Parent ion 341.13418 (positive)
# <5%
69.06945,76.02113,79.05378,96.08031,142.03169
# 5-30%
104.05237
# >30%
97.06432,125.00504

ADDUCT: [M+H]+
NEUTRAL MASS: 340.1279
FORMULA: C16H24N2O2S2
FRAGMENTS: 125.00504 C6H5OS+, 104.05237 C4H10NS+, 97.06432 C6H9O+
RDBE: 6
SMILES: Cc1csc(C(=O)NCC2(N3CCSCC3)CCOCC2)c1
INSTRUMENT: Orbitrap ID-X
COLLISION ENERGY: NCE 60%
